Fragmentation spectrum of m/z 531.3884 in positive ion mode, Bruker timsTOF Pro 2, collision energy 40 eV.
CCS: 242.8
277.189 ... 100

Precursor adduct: [2M+Na]+
Formula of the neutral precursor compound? C14H26N2O2
Interpreted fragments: 277.189 C14H26N2NaO2+
